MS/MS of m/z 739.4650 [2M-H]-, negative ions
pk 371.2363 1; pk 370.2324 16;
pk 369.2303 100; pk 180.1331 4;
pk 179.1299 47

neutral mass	370.2369
formula	C21H30N4O2
fragments	369.2303 C21H29N4O2-, 179.1299 C9H15N4-
smiles	C(C)c1nc(C2CCN(C(=O)Cc3ccc(OCC(C)C)cc3)CC2)n[nH]1
instrument	Bruker timsTOF Pro 2
collision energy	stepped 20/40/60 eV
ccs	274.3
